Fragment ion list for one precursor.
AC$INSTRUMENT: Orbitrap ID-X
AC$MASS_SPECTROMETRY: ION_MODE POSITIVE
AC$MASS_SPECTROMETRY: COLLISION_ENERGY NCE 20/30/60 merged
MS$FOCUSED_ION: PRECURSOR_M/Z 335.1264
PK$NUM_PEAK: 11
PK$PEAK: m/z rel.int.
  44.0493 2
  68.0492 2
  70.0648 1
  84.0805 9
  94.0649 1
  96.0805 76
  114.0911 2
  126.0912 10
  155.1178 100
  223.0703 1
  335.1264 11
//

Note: [M+H]+ assumed; M = 335.1264 - 1.0073 = 334.1191 Da.
formula_candidates=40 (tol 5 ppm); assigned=C16H19ClN4O2; error=-1.6 ppm; rdbe=9
Assigned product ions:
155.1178 C8H15N2O+, loss of C8H5ClN2O
126.0912 C7H12NO+, loss of C9H8ClN3O
96.0805 C6H10N+, loss of C10H10ClN3O2
84.0805 C5H10N+, loss of C11H10ClN3O2; tetrahydropyridinium (piperidine type)
So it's CC(=O)NC1CCCN(Cc2nc(-c3ccc(Cl)cc3)no2)C1, which fits C16H19ClN4O2.
